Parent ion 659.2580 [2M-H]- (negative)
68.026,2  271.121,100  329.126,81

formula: C16H18N4O4
fragments: 271.121 C14H15N4O2-
smiles: O=C(O)COc1ccc(C(=O)N2CCCC2Cn2cncn2)cc1
instrument: Bruker timsTOF Pro 2
collision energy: 20/40/60 eV combined
ccs: 246.9
